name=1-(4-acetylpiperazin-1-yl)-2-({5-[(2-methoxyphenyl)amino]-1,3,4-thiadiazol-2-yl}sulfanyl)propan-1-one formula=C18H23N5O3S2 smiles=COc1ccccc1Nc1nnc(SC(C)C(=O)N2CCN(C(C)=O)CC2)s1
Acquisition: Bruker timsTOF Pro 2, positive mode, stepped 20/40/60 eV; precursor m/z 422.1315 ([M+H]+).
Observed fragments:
MAJOR: 294.0372
MODERATE: 422.1321, 296.0335, 266.0418, 218.0930, 190.0981, 166.0330, 150.0557, 149.0708, 148.0633, 147.0559, 122.0606, 120.0447
MINOR: 92.0496, 87.0920
Collision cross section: 193.4
